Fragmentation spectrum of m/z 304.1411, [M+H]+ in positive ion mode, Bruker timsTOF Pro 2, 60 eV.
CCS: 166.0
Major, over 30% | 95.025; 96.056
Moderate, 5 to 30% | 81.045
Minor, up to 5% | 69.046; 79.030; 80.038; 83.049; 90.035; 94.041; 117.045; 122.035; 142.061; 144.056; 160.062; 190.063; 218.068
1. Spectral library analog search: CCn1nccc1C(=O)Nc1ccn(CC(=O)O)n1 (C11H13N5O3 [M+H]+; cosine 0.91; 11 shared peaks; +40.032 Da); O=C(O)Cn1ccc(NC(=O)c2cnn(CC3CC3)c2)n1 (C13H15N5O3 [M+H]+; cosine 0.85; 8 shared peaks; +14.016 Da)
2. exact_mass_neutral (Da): 303.1331
3. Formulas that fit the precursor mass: C7H23ClN7O2P (-0.4 ppm), C14H17N5O3 (+2.3 ppm), C9H23FN3O5P (-7.0 ppm), C14H20ClF2N3 (+8.1 ppm); 29 CHNOPSFCl formulas within 10 ppm
4. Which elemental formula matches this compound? C14H17N5O3
5. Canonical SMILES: O=C(O)Cn1ccc(NC(=O)c2ccnn2CC2CCC2)n1
